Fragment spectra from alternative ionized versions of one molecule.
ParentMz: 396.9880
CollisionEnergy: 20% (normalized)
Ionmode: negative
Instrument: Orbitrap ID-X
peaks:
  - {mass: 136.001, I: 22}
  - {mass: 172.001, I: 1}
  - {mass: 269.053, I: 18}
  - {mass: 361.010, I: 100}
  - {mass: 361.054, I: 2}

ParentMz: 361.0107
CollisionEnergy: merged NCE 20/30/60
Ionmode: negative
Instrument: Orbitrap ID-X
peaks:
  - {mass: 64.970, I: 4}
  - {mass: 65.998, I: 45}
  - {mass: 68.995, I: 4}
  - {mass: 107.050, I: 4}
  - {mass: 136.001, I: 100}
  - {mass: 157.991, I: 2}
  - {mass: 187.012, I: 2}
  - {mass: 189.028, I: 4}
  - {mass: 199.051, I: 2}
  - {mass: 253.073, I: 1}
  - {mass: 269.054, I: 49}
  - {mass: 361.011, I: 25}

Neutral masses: 362.0186 from 396.9880 as [M+Cl]-; 362.0180 from 361.0107 as [M-H]-.
{"formula": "C13H9F3N2O5S", "fragments": "from the [M+Cl]- precursor, 361.010 C13H8F3N2O5S-", "smiles": "O=S(=O)(NCc1ccco1)c1ccc(-c2cc(C(F)(F)F)on2)o1", "name": "N-[(FURAN-2-YL)METHYL]-5-[5-(TRIFLUOROMETHYL)-1,2-OXAZOL-3-YL]FURAN-2-SULFONAMIDE"}
